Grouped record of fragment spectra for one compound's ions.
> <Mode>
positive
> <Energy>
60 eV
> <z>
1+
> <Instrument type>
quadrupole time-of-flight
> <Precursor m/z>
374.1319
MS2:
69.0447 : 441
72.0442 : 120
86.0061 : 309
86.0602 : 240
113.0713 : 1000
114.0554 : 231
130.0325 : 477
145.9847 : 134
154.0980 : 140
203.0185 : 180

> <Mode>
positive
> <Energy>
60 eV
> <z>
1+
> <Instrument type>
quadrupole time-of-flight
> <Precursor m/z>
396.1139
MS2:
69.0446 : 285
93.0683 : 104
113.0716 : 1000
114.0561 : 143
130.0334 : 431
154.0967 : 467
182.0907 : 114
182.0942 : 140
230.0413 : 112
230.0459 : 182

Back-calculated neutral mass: 373.1246 from 374.1319 as [M+H]+; 373.1247 from 396.1139 as [M+Na]+.
formula	C14H23N5O3S2
fragments	from the [M+Na]+ precursor, 230.0413 C8H12N3OS2+, 114.0561 C5H8NO2+, 113.0716 C5H9N2O+, 69.0446 C3H5N2+
smiles	CC(Sc1nnc(N2CCOCC2)s1)C(=O)NC(=O)NC(C)(C)C
name	3-tert-butyl-1-(2-{[5-(morpholin-4-yl)-1,3,4-thiadiazol-2-yl]sulfanyl}propanoyl)urea
